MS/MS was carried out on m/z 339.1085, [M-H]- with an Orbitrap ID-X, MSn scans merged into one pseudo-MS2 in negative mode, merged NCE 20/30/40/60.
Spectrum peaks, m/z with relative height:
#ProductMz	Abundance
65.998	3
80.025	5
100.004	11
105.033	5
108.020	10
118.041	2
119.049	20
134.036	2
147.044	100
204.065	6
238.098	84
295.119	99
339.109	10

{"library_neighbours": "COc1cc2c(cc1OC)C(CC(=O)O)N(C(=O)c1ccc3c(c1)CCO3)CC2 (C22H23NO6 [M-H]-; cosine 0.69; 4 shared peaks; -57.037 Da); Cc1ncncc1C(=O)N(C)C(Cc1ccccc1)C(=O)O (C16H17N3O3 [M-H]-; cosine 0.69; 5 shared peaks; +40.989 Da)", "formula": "C17H16N4O4", "smiles": "O=C(O)CNC(=O)c1c(=O)cc(CCc2ccccc2)n2[nH]cnc12", "name": "Enarodustat"}
